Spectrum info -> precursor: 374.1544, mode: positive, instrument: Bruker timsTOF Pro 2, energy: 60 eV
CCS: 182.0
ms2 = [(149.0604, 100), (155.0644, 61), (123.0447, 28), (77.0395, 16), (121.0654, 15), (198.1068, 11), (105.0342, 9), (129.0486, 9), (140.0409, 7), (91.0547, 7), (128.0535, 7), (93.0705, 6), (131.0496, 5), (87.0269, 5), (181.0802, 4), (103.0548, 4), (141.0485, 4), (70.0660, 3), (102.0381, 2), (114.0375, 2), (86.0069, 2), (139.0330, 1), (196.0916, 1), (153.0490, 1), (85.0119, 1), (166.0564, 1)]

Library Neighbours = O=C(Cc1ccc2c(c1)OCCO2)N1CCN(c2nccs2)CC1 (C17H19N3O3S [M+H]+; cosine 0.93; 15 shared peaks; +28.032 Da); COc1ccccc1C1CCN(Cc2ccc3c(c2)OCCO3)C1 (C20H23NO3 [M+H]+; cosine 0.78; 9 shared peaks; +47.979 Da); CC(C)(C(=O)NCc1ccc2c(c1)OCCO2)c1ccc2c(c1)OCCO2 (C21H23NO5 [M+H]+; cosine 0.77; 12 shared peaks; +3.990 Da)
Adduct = [M+H]+
Neutral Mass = 373.1460
Candidate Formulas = C19H23N3O3S (+3.0 ppm), C9H21F6N7S (-3.2 ppm), C18H25ClFNO4 (+4.0 ppm), C17H22F3N3OS (+9.5 ppm); 85 CHNOPSFCl formulas within 10 ppm
Formula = C19H23N3O3S
Fragments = 155.0644 C7H11N2S+; 149.0604 C9H9O2+; 123.0447 C7H7O2+
Diagnostic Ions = 91.0547 = benzyl/tropylium; 77.0395 = phenyl
Rdbe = 10
Groups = amide, benzene ring, piperazine, thiazole
Smiles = O1CCOc2cc(CC(=O)N3CCN(c4ncc(CC)s4)CC3)ccc21
Name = 2-(2,3-dihydro-1,4-benzodioxin-6-yl)-1-[4-(5-ethyl-1,3-thiazol-2-yl)piperazin-1-yl]ethan-1-one
